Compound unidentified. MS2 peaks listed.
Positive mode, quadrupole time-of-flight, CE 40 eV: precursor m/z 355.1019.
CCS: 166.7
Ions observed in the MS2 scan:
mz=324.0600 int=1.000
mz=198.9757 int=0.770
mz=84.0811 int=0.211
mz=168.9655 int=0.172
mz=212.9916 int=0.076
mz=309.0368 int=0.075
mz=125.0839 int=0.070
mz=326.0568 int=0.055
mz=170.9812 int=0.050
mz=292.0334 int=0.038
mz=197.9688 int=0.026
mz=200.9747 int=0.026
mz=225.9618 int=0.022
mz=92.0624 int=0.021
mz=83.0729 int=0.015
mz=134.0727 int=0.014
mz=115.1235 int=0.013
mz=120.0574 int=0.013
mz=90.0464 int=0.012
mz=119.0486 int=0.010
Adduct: [M+H]+
Fragments: 324.0600 C15H19BrNO2+; 212.9916 C9H10BrO+; 198.9757 C8H8BrO+; 168.9655 C7H6Br+; 84.0811 C5H10N+
Formula: C16H23BrN2O2
Rdbe: 6
Groups: amide, methoxy, secondary amine, benzene ring, pyrrolidine, aryl bromide
Smiles: CNCC1CCCN1C(=O)CCc1cc(Br)ccc1OC
